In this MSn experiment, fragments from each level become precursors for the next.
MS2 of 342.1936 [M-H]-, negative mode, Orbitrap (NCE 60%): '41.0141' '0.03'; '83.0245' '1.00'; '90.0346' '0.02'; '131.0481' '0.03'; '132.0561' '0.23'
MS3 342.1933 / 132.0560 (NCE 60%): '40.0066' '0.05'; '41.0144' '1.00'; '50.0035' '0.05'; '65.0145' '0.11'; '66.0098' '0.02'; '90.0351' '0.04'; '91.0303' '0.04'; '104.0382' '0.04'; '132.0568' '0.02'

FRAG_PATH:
C18H24N5O2-, minus C11H18N2O2 gives C7H6N3-
FORMULA	C18H25N5O2
SMILES	Cc1nc(-c2cccc(NC(=O)NCCC3CCN(C)CC3)c2)no1
